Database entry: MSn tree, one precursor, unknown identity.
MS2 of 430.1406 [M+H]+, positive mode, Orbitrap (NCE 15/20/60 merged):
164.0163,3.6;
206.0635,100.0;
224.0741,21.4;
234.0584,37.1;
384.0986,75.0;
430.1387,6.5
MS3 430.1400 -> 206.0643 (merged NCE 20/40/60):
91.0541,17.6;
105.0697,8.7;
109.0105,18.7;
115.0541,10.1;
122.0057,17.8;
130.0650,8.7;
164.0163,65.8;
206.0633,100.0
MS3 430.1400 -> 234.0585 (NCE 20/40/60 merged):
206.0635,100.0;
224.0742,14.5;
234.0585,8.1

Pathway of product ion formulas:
C19H23F3N3O3S+ -(C7H11F3N2O)-> C12H12NO2S+
{"formula": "C19H22F3N3O3S", "smiles": "CCOC(=O)c1c(NC(=O)Cn2nc(C(F)(F)F)cc2C)sc2c1CCC(C)C2"}
